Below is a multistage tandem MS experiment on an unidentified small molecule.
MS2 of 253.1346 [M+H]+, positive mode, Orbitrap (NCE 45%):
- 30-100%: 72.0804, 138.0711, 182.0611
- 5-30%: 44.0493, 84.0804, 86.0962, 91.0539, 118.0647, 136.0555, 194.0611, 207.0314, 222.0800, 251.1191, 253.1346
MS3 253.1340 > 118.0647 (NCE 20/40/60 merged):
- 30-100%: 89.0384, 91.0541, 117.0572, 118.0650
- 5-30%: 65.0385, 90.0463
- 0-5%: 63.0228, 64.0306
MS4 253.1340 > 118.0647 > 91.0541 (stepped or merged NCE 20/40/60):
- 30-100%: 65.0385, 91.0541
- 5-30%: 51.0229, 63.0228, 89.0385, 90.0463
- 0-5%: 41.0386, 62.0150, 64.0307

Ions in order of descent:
C13H18FN2O2+ -(C5H10FNO2)-> C8H8N+ -(CHN)-> C7H7+
1. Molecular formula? C13H17FN2O2
2. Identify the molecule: 4-(4-ethylpiperazin-1-yl)-3-fluorobenzoic acid
3. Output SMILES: CCN1CCN(c2ccc(C(=O)O)cc2F)CC1
